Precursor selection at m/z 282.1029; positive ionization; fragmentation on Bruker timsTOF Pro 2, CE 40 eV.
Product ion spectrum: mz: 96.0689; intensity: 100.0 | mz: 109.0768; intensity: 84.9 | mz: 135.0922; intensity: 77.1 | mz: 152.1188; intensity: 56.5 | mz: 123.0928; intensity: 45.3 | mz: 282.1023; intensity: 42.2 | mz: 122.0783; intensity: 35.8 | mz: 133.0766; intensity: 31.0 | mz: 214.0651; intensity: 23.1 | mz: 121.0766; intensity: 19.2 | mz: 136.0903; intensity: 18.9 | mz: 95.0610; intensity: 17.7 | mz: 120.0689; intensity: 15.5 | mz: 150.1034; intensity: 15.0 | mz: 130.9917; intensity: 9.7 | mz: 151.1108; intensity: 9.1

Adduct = [M+H]+
Formula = C11H15N5O2S
Groups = sulfonamide, imidazole
Name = N-{2-methyl-5H,6H,7H,8H-imidazo[1,2-a]pyridin-6-yl}-1H-imidazole-4-sulfonamide
Smiles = Cc1cn2c(n1)CCC(NS(=O)(=O)c1c[nH]cn1)C2
